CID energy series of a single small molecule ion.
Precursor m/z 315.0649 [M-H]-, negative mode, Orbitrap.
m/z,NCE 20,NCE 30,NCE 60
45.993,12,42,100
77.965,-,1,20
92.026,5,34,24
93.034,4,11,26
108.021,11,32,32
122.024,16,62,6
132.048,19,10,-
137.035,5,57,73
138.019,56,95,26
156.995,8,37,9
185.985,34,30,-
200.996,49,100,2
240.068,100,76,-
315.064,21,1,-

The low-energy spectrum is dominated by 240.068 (C11H14NO3S-), the high-energy spectrum by 45.993 (NO2-).
What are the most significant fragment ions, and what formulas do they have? 240.068 C11H14NO3S-, 200.996 C6H5N2O4S-, 185.985 C6H4NO4S-, 156.995 C6H5O3S-, 132.048 C5H10NOS-, 122.024 C6H4NO2-, 93.034 C6H5O-, 92.026 C6H4O-
Molecular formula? C12H16N2O6S
Structural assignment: CC(C)CC(NS(=O)(=O)c1ccccc1[N+](=O)[O-])C(=O)O
